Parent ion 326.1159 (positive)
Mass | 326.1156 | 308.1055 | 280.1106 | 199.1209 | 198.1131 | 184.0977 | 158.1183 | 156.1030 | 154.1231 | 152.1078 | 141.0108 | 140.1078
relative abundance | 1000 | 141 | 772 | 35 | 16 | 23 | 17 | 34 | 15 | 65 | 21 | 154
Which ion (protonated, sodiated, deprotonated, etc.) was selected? [M+H]+. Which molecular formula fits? C16H20ClNO4. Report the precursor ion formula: C16H21ClNO4+. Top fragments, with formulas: 308.1055 C16H19ClNO3+, 280.1106 C15H19ClNO2+, 199.1209 C10H17NO3+, 152.1078 C9H14NO+, 140.1078 C8H14NO+. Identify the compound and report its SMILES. O=C(O)CC1CCCN(C(=O)COc2ccccc2Cl)CC1. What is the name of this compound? 2-{1-[2-(2-chlorophenoxy)acetyl]azepan-4-yl}acetic acid. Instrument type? Bruker timsTOF Pro 2. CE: 20 eV. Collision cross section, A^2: 173.8.
